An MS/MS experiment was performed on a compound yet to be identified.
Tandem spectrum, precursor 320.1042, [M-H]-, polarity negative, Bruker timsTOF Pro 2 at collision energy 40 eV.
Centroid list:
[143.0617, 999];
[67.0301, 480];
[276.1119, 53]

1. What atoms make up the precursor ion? C18H14N3O3-
2. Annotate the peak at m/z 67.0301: C3H3N2-
3. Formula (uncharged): C18H15N3O3
4. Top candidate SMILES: O=C(O)c1cccc(CNC(=O)c2cccc(-n3ccnc3)c2)c1
